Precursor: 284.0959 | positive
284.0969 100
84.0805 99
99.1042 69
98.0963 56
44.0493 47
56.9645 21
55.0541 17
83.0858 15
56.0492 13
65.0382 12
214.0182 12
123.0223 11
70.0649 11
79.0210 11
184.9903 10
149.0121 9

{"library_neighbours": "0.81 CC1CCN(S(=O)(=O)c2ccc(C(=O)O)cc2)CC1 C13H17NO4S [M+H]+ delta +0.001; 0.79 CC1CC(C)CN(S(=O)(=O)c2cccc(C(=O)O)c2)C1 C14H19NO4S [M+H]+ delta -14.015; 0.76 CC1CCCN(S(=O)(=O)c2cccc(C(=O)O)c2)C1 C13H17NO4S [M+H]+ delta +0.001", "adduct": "[M+H]+", "formula": "C13H17NO4S", "precursor_ion": "C13H18NO4S+", "fragments": "214.0182 C8H8NO4S+, 99.1042 C6H13N+, 83.0858 C6H11+, 56.0492 C3H6N+, 55.0541 C4H7+, 44.0493 C2H6N+", "smiles": "CC1CCCN(S(=O)(=O)c2ccc(C(=O)O)cc2)C1", "instrument": "Orbitrap ID-X", "collision_energy": "stepped or merged NCE 20/30/60"}
